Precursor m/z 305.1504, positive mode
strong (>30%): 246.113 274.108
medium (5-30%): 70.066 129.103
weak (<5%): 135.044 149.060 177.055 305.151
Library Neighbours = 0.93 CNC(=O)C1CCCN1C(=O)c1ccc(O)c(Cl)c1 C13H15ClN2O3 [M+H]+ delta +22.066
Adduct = [M+H]+
Formula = C16H20N2O4
Fragments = 274.108 C15H16NO4+, 246.113 C14H16NO3+, 135.044 C8H7O2+, 129.103 C6H13N2O+, 70.066 C4H8N+
Diagnostic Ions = 70.066 = pyrrolinium (proline/pyrrolidine immonium)
Smiles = CNC(=O)C1CCCN1C(=O)CCc1cccc2c1OCO2
Name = 1-[3-(1,3-dioxaindan-4-yl)propanoyl]-N-methylpyrrolidine-2-carboxamide
Instrument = Bruker timsTOF Pro 2
Collision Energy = 20 eV
Ccs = 164.4
